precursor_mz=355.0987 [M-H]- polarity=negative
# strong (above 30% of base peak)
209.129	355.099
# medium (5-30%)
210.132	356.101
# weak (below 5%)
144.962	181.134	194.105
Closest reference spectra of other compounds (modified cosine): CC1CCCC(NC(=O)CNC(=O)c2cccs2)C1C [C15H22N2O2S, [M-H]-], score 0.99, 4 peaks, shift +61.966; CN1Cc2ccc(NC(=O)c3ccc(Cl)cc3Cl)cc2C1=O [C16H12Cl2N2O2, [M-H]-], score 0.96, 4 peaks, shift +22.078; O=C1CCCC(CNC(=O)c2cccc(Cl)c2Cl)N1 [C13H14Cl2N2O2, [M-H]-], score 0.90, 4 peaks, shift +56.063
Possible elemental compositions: C17H22Cl2N2O2 (+0.4 ppm), C10H21ClN6O4S (+7.4 ppm), C12H19ClF6N2O (-8.5 ppm), C13H12N10O3 (-9.6 ppm); 110 CHNOPSFCl formulas within 10 ppm
Top-ranked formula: C17H22Cl2N2O2
Single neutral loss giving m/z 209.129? C6H4Cl2
Name: N-cycloheptyl-2-[(2,3-dichlorophenyl)formamido]propanamide
SMILES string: CC(NC(=O)c1cccc(Cl)c1Cl)C(=O)NC1CCCCCC1
Instrument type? Bruker timsTOF Pro 2
CE: 20/40/60 eV combined
Collision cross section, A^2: 185.5
